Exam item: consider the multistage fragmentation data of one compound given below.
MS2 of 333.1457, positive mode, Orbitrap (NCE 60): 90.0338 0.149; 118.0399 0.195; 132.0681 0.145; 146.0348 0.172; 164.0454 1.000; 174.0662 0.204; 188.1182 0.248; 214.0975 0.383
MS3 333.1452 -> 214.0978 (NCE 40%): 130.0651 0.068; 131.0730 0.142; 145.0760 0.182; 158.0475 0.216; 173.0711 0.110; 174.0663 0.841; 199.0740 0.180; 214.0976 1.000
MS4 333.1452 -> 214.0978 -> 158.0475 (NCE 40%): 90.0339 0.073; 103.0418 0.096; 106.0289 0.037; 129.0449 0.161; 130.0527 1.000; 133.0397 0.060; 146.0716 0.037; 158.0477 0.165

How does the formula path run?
C18H17N6O+ -(C6H5N3)-> C12H12N3O+
Q: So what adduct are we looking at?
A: [M+H]+
Q: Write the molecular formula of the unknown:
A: C18H16N6O
Q: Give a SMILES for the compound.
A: Cc1cc(C)n(-c2ccc(NC(=O)c3[nH]nc4ncccc34)cc2)n1
